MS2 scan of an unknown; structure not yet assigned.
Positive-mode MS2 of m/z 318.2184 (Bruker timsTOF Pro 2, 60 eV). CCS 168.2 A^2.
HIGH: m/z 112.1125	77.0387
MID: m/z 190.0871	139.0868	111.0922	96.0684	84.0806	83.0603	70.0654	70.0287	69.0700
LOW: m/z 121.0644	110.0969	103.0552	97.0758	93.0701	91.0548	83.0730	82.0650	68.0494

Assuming [M+H]+, subtracting the adduct gives 318.2184 - 1.0073 = 317.2111 Da for the neutral.
We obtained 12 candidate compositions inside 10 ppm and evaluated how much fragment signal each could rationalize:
C11H27N9S +0.3 ppm, 79%
C15H28FN3O3 -1.1 ppm, 67%
C18H27N3O2 +2.5 ppm, 88%
C11H24FN9O +7.4 ppm, 85%
C13H25F2N7 -8.9 ppm, 79%
Rather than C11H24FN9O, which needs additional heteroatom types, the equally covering C18H27N3O2 is selected (+2.5 ppm, RDBE 7).
Annotated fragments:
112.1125 C7H14N+, loss of C11H14N2O2
111.0922 C6H11N2+, loss of C12H17NO2
84.0806 C5H10N+, loss of C13H18N2O2; tetrahydropyridinium (piperidine type)
83.0603 C4H7N2+, loss of C14H21NO2
77.0387 C6H5+, loss of C12H23N3O2; phenyl
Matched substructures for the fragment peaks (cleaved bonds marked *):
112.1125 *CCN1CCCCC1
111.0922 *CCN1CCN(*)CC1
84.0806 *N1CCCCC1
83.0603 *N1CCN(*)CC1
Identified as N1(C(=O)Oc2ccccc2)CCN(CCN2CCCCC2)CC1 (molecular formula C18H27N3O2).
